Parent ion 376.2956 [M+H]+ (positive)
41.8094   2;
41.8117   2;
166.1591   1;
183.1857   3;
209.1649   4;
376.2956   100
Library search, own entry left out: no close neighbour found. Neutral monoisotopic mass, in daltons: 375.2886. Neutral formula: C22H37N3O2. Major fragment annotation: 209.1649 C12H21N2O+. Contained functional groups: tertiary amine, urea, piperidine. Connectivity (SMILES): O=C(NC1CCN(C2CCCCC2)CC1)NC1C2CCOC2C12CCCC2. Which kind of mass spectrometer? Orbitrap ID-X. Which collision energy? NCE 20.
